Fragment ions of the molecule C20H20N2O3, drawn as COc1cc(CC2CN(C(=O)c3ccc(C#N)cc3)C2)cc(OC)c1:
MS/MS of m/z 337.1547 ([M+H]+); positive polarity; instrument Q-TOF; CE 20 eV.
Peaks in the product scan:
strong (>30%): 130.0300 [C8H4NO+] 177.0922 [C11H13O2+] 191.1079 [C12H15O2+]
medium (5-30%): 319.1453 [C20H19N2O2+] 337.1556 [C20H21N2O3+]
weak (<5%): 102.0348 [C7H4N+] 143.0611 [C9H7N2+] 159.0814 [C11H11O+] 160.0889 [C11H12O+] 176.0843 [C11H12O2+]
